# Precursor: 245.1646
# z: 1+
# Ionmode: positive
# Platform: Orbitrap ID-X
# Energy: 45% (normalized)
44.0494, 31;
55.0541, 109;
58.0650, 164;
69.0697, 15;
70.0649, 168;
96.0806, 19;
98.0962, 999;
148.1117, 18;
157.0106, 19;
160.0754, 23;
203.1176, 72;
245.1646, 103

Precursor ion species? [M+H]+. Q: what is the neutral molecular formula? C15H20N2O. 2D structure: C=CCCN1CC2CC(C1)c1cccc(=O)n1C2. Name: Rhombifoline. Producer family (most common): Fabaceae.
